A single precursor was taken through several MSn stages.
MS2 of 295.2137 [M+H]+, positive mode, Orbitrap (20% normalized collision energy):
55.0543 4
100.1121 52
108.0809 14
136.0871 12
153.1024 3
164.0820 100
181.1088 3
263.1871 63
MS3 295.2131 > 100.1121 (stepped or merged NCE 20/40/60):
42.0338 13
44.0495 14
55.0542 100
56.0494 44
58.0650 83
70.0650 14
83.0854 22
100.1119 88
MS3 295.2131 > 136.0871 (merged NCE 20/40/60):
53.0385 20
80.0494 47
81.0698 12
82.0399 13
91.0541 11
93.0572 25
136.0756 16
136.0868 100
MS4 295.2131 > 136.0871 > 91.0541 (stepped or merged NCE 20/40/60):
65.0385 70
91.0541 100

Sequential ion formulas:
C15H27N4O2+ -(C9H13N3O2)-> C6H14N+
C15H27N4O2+ -(C8H17NO2)-> C7H10N3+ -(H3N3)-> C7H7+
1. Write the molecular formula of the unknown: C15H26N4O2
2. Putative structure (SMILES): CCC(CC)(CNC(=O)C1(Cc2cn[nH]n2)CCC1)OC
